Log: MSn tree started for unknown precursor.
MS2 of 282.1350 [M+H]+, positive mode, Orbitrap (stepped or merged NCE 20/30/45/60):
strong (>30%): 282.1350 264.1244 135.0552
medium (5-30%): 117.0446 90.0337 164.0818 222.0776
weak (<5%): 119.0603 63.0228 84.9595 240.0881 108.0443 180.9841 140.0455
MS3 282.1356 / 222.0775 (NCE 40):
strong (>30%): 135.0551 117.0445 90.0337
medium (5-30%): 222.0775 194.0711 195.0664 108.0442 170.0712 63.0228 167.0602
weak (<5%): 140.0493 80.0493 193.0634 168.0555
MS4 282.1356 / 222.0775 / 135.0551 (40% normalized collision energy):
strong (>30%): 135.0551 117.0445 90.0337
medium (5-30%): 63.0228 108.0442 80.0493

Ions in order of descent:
C15H16N5O+, minus C3H8O gives C12H8N5+
Predicted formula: C15H15N5O
Best-matching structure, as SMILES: n12nc(NC(=O)c3ccc(C#N)c(C)n3)cc1CCCC2
